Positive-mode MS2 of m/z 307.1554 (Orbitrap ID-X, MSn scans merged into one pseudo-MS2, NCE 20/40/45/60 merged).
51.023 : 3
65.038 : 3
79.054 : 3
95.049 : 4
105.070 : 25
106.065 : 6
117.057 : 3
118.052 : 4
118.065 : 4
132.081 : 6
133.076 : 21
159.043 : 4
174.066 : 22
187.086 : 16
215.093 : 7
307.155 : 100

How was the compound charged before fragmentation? [M+H]+. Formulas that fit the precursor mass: C18H18N4O (+0.2 ppm), C10H20ClFN8 (-0.7 ppm), C13H18F4N4 (+4.5 ppm); 13 CHNOPSFCl formulas within 5 ppm. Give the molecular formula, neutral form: C18H18N4O. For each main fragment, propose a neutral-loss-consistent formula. 215.093 C11H11N4O+, 106.065 C7H8N+, 105.070 C8H9+. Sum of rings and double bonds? 12. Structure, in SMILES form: Cc1ccc(Cc2n[nH]c(N(C)c3ccccc3)nc2=O)cc1.
